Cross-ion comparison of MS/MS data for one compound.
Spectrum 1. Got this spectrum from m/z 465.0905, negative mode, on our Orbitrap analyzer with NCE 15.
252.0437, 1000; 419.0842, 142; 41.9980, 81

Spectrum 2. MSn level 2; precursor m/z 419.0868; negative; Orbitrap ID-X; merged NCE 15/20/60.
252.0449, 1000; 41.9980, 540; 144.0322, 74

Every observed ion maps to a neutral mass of 420.0923 from 465.0905 as [M+HCOO]-, 420.0941 from 419.0868 as [M-H]-.
1. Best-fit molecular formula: C18H20N4O4S2
2. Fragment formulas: from the [M+HCOO]- precursor, 419.0842 C18H19N4O4S2-, 252.0437 C10H10N3O3S-, 41.9980 CNO-
3. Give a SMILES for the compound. CCC(NC(=O)c1nnc(-c2ccc(S(=O)(=O)N(C)C)cc2)o1)c1cccs1
4. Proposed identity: 5-[4-(DIMETHYLSULFAMOYL)PHENYL]-N-[1-(THIOPHEN-2-YL)PROPYL]-1,3,4-OXADIAZOLE-2-CARBOXAMIDE
